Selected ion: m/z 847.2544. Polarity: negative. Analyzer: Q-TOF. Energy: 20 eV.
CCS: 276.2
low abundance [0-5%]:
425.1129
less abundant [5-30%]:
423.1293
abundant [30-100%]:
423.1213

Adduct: [2M-H]-
Formula: C22H21ClN4O3
